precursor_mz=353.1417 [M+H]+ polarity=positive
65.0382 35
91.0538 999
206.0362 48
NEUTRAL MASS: 352.1342
FORMULA: C21H21ClN2O
SMILES: OC1(c2cc3ccccc3nc2Cl)CCN(Cc2ccccc2)CC1
INSTRUMENT: Orbitrap ID-X
COLLISION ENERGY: NCE 60%
